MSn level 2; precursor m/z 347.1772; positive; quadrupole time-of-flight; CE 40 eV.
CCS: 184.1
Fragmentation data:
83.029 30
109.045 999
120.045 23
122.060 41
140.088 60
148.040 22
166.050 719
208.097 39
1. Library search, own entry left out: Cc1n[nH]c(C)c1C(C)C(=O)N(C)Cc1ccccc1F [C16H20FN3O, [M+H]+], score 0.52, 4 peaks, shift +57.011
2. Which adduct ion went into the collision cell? [M+H]+
3. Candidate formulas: C19H23FN2O3 (+1.9 ppm), C11H27FN4O5S (+3.8 ppm), C15H27F4O2P (+4.2 ppm), C14H23F5N2O2 (+5.6 ppm); 57 CHNOPSFCl formulas within 10 ppm
4. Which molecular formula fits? C19H23FN2O3
5. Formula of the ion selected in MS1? C19H24FN2O3+
6. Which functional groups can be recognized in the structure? ester, amide, benzene ring, aryl fluoride
7. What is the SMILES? Cc1[nH]c(C(=O)N(C)Cc2ccccc2F)c(C)c1C(=O)OC(C)C
